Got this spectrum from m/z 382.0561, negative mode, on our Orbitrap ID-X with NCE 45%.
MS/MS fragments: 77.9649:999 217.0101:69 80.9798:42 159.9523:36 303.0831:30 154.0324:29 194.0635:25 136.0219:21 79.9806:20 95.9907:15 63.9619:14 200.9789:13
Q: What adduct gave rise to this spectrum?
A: [M-H]-
Q: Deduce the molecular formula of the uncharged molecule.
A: C12H21N3O5S3
Q: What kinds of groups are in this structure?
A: methoxy; secondary amine; sulfonamide; thiophene
Q: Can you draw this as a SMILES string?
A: C1(NCC)CN(CCCOC)S(=O)(=O)c2sc(S(N)(=O)=O)cc21
Q: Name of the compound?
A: Brinzolamide
